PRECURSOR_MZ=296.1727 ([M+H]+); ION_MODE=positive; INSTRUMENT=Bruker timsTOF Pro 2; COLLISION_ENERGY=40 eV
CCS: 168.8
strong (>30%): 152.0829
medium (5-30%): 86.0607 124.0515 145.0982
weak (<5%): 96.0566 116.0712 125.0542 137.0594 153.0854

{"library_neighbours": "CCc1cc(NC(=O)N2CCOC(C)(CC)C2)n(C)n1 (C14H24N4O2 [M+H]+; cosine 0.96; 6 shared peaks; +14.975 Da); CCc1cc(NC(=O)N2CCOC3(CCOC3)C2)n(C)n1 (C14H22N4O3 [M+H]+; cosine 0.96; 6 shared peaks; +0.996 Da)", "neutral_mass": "295.1644", "formula": "C13H21N5O3", "fragments": "152.0829 C7H10N3O+; 145.0982 C6H13N2O2+; 124.0515 C5H6N3O+; 86.0607 C4H8NO+", "smiles": "CCc1cc(NC(=O)N2CCOC(C(=O)NC)C2)n(C)n1", "name": "N4-(3-ethyl-1-methyl-1H-pyrazol-5-yl)-N2-methylmorpholine-2,4-dicarboxamide"}
